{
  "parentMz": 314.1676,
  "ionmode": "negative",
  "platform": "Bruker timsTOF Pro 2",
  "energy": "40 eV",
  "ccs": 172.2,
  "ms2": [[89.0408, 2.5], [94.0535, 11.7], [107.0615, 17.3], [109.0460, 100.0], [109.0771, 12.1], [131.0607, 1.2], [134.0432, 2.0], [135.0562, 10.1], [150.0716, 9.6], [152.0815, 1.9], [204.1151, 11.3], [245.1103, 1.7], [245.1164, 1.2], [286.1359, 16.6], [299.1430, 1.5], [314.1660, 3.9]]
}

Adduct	[M-H]-
Formula	C18H22FN3O
Rdbe	9
Smiles	C(c1cccc(F)c1)C1(NC(=O)Cc2c(C)n[nH]c2C)CCC1
